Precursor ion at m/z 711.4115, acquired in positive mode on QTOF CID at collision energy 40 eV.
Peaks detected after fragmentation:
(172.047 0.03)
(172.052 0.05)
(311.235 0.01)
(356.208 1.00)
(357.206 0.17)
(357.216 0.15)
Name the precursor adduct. [2M+H]+. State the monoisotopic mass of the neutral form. 355.2008. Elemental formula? C19H25N5O2. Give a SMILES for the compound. CC1CN(C2CCN(C(=O)c3ccc(-c4ncn[nH]4)cc3)CC2)CCO1.
